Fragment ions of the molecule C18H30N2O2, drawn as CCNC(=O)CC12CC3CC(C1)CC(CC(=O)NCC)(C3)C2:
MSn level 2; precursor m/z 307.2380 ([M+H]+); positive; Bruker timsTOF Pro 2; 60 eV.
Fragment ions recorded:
    [77.039,26]
    [91.055,100]
    [93.070,54]
    [105.070,51]
    [107.086,17]
    [119.086,12]
    [133.102,31] (C10H13+)
    [147.117,20] (C11H15+)
CCS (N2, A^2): 177.1
